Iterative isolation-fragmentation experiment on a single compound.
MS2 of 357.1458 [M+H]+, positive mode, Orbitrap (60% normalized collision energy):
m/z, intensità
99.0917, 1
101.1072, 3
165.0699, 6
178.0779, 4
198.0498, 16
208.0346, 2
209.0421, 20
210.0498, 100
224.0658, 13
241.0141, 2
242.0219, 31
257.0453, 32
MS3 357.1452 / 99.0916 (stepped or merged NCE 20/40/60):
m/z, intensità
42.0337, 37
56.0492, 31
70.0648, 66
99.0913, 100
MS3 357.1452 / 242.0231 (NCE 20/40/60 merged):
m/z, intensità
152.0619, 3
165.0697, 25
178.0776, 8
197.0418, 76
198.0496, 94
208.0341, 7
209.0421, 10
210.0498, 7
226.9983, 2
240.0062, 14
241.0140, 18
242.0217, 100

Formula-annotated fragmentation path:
C20H25N2S2+, minus C15H14S2 gives C5H11N2+
C20H25N2S2+, minus C6H15N2 gives C14H10S2+
What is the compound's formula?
C20H24N2S2
State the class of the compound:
Organoheterocyclic compounds > Benzothiepins > Dibenzothiepins
Write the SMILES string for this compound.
CN1CCN(C2Cc3ccccc3Sc3ccc(SC)cc32)CC1
Name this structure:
methiothepin
